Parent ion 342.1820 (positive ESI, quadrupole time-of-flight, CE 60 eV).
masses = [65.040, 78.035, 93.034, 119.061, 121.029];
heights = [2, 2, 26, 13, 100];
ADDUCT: [M+H]+
NEUTRAL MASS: 341.1739
CANDIDATE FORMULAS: C11H25ClFN7O2 (+1.4 ppm), C19H23N3O3 (+2.3 ppm), C14H23F4N3O2 (+6.1 ppm), C13H28ClN3O5 (+8.7 ppm); 41 CHNOPSFCl formulas within 10 ppm
FORMULA: C19H23N3O3
SMILES: COC1CC(c2ncc[nH]2)N(C(=O)c2ccc(OC3CCC3)cc2)C1
NAME: 2-[(4R)-1-(4-cyclobutoxybenzoyl)-4-methoxypyrrolidin-2-yl]-1H-imidazole
